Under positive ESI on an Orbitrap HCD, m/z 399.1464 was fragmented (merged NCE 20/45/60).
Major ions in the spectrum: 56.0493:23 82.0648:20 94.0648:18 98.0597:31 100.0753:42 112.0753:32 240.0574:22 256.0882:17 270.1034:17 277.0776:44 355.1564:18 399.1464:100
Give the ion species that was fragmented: [M+H]+. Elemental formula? C20H19FN4O4. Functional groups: carboxylic acid; secondary amine; aniline nitrogen; nitrile; benzene ring; pyridine; morpholine. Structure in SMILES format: N#Cc1c(N2CC3NCCOC3C2)c(F)cc2c(=O)c(C(=O)O)cn(C3CC3)c12. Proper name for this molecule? Finafloxacin.
